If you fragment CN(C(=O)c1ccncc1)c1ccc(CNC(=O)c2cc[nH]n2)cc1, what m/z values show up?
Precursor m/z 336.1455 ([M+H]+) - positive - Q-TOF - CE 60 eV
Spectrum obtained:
High (>30%) at m/z 119.061 [C7H7N2+]; 78.034 [C5H4N+].
Mid (5-30%) at m/z 106.029 [C6H4NO+]; 95.024 [C4H3N2O+].
Low (<5%) at m/z 92.050.
